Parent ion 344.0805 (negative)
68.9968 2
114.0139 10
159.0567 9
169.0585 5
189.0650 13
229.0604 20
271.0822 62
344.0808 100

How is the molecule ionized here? [M-H]-
Formula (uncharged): C13H14F3N5OS
Can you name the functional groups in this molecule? amide; pyrazole; trifluoromethyl
Putative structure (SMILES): C1CCc2c(C(F)(F)F)nn(CC(=O)Nc3nnc(C)s3)c2C1
Instrument: Bruker timsTOF Pro 2
Which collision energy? 20/40/60 eV combined
CCS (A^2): 178.0
